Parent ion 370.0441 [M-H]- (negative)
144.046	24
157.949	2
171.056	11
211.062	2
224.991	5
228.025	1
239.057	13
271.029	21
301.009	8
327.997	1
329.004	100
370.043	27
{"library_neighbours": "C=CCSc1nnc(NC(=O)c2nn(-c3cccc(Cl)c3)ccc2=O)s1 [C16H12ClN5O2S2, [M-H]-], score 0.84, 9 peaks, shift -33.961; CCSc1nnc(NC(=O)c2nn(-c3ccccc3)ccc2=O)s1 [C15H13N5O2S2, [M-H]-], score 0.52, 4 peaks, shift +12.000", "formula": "C16H13N5O2S2", "fragments": "329.004 C13H7N5O2S2-, 171.056 C10H7N2O-", "smiles": "C=CCSc1nnc(NC(=O)c2nn(-c3ccccc3)ccc2=O)s1", "instrument": "Bruker timsTOF Pro 2", "collision_energy": "20 eV", "ccs": "197.1"}
